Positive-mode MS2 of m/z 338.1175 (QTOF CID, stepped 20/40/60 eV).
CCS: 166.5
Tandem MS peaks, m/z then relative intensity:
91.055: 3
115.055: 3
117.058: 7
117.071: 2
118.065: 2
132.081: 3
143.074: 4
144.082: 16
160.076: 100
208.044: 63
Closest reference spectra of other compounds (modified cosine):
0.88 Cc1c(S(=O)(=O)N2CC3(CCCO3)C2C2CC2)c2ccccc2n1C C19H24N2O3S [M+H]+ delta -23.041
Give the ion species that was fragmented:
[M+H]+
Formulas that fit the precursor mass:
C15H16F5NO2 (+0.3 ppm), C9H18F3N3O7 (+1.6 ppm), C15H19N3O4S (+1.8 ppm), C7H19Cl2F2N9 (-1.9 ppm), C17H17F2NO4 (-6.9 ppm); 68 CHNOPSFCl formulas within 10 ppm
What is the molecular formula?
C15H19N3O4S
Identify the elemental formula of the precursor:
C15H20N3O4S+
RDBE:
8
Q: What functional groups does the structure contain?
amide, sulfonamide, benzene ring, indole, morpholine
Structure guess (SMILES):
c1ccc2c(c1)c(S(=O)(=O)N1CCOCC1C(N)=O)c(C)n2C
